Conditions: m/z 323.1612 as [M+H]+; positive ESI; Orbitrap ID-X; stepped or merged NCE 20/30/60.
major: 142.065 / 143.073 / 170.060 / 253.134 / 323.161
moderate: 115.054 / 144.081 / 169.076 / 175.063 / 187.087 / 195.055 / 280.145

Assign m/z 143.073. C10H9N+. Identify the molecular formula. C17H18N6O. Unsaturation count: 12. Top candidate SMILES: Cc1ccnc2ccc(C(=O)NC3(c4nn[nH]n4)CCCC3)cc12.
